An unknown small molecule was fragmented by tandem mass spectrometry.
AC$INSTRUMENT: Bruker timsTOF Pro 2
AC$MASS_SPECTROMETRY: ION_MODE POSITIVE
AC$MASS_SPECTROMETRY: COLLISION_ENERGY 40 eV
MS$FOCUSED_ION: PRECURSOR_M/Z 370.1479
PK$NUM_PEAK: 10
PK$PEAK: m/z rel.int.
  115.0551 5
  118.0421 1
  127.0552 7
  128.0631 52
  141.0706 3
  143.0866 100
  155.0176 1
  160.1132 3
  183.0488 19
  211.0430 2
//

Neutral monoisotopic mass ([M+H]+): 370.1479 - 1.0073 = 369.1406 Da
82 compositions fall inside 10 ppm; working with C21H23NO3S (+2.1 ppm; RDBE 11).
Here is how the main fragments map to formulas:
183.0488 C9H11O2S+, loss of C12H13NO
143.0866 C11H11+, loss of C10H13NO3S
141.0706 C11H9+, loss of C10H15NO3S
128.0631 C10H8+, loss of C11H16NO3S
127.0552 C10H7+, loss of C11H17NO3S
115.0551 C9H7+, loss of C12H17NO3S
Fragment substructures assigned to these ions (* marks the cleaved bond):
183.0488 *Cc1cccc(S(=O)(=O)CC)c1
143.0866 *CC1CCC(*)c2ccccc21
141.0706 *CC1CCC(*)c2ccccc21
128.0631 *C1CCC(*)c2ccccc21
Match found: C21H23NO3S / CCS(=O)(=O)c1cccc(CC(=O)N2CC3CCC2c2ccccc23)c1
